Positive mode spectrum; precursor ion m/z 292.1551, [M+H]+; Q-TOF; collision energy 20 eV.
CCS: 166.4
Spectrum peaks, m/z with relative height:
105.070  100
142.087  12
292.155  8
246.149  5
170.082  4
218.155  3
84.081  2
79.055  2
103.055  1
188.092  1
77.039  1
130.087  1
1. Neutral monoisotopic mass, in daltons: 291.1471
2. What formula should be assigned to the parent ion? C16H22NO4+
3. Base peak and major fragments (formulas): 246.149 C15H20NO2+; 218.155 C14H20NO+; 170.082 C8H12NO3+; 142.087 C7H12NO2+; 105.070 C8H9+
4. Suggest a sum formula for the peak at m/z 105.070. C8H9+
5. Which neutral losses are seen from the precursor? CH2O2 (formic acid (or H2O + CO)) to 246.149
6. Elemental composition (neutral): C16H21NO4
7. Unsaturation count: 7
8. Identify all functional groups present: carboxylic acid, amide, benzene ring, piperidine
9. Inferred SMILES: O=C(O)C1CCCCN1C(=O)COCCc1ccccc1
10. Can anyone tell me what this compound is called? 1-[2-(2-phenylethoxy)acetyl]piperidine-2-carboxylic acid
